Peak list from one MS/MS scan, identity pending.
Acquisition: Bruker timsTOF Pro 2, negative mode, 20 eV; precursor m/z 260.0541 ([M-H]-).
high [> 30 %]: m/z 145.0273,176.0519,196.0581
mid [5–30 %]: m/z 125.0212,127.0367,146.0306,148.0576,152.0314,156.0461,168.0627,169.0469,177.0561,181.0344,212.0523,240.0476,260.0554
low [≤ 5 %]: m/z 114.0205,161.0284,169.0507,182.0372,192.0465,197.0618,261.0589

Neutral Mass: 261.0613
Precursor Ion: C11H9F3NO3-
Fragments: 212.0523 C10H8F2NO2-, 196.0581 C10H8F2NO-, 181.0344 C9H5F2NO-, 176.0519 C10H7FNO-, 168.0627 C9H8F2N-, 152.0314 C8H4F2N-, 145.0273 C7H4F3-, 127.0367 C7H5F2-
Formula: C11H10F3NO3
Smiles: Fc1ccc(C(F)F)cc1C(=O)NC(C)C(=O)O
